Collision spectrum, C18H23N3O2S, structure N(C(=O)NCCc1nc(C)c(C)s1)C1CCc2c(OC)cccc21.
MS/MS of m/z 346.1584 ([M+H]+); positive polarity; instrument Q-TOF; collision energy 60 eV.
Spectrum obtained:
m/z 140.053: 1000 C7H10NS+, 91.054: 952 C7H7+, 128.053: 751 C6H10NS+, 147.081: 507 C10H11O+, 87.026: 491, 115.054: 455 C9H7+, 127.045: 320 C6H9NS+, 132.057: 284, 117.070: 262 C9H9+, 107.049: 231 C7H7O+, 131.049: 155 C9H7O+, 104.062: 101 C8H8+, 119.086: 100 C9H11+.
CCS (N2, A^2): 186.4
